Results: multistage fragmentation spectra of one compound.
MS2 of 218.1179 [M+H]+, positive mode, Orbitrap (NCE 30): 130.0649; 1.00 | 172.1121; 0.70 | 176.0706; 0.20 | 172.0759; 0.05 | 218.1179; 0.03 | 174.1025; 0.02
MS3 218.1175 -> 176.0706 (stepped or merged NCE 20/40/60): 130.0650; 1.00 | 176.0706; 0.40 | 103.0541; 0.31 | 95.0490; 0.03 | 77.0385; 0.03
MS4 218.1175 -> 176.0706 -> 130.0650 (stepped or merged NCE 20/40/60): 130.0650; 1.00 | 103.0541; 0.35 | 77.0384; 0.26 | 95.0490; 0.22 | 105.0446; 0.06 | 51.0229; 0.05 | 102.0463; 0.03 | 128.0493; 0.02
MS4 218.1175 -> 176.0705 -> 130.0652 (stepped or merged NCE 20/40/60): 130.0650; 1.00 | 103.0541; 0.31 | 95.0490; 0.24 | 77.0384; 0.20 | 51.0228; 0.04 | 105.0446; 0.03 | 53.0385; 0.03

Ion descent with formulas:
C13H16NO2+ -(C3H6)-> C10H10NO2+ -(CH2O2)-> C9H8N+
C13H16NO2+ -(C3H6)-> C10H10NO2+ -(CH2O2)-> C9H8N+
- What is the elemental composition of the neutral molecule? C13H15NO2
- Chemical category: Indoles and derivatives
- Any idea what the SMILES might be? CC(C)n1cc(CC(=O)O)c2ccccc21
